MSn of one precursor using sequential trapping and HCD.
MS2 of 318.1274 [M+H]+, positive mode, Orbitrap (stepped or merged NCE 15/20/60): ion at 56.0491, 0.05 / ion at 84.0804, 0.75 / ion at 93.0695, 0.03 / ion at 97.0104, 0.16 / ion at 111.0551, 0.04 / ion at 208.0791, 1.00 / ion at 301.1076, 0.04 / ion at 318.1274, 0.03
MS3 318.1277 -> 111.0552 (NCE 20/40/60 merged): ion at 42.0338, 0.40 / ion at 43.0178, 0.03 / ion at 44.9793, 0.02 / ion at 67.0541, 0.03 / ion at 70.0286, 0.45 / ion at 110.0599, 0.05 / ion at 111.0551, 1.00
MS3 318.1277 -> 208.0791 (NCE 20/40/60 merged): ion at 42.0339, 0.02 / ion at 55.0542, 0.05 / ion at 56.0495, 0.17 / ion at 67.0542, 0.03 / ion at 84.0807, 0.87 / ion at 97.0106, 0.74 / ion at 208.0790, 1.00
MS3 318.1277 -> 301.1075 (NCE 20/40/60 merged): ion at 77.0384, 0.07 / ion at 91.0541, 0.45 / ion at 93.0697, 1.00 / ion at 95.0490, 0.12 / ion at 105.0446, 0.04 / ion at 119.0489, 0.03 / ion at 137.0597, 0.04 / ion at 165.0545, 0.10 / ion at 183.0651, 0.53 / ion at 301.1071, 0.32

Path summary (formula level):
C16H20N3O2S+ -(C11H13NOS)-> C5H7N2O+
C16H20N3O2S+ -(C5H6N2O)-> C11H14NOS+
Q: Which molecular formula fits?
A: C16H19N3O2S
Q: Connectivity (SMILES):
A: c1(OC2CCCN(C(=O)Cc3ccsc3)C2)ccnc(C)n1
